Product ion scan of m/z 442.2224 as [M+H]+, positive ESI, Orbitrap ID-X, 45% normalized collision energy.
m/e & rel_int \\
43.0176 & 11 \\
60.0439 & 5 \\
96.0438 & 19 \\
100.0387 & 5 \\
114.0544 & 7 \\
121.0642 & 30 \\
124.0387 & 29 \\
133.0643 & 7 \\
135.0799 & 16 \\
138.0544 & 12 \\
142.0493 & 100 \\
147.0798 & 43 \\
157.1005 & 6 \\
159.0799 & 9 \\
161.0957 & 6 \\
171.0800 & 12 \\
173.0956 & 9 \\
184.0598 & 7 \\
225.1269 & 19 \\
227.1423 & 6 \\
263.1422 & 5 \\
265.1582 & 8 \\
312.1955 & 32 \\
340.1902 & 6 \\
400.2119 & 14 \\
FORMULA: C25H31NO6
NAME: Deflazacort
SMILES: CC(=O)OCC(=O)C12N=C(C)OC1CC1C3CCC4=CC(=O)C=CC4(C)C3C(O)CC12C
